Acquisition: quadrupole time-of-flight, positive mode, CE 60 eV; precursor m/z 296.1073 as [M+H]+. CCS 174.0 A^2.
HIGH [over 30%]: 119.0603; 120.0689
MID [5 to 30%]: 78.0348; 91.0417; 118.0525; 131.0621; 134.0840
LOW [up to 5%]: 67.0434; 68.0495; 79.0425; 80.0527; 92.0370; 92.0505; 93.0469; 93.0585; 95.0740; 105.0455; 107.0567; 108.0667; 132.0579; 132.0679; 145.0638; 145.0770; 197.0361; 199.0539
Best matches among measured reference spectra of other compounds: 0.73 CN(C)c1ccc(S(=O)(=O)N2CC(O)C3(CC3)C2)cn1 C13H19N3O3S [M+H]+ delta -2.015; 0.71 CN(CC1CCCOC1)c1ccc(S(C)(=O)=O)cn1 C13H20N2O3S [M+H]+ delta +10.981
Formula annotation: C13H17N3O3S
Fragmentation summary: 120.0689 C7H8N2+; 119.0603 C7H7N2+; 91.0417 C6H5N+
Any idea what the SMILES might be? CS(=O)(=O)c1ccc(N2CCN(C3CC3)C(=O)C2)nc1
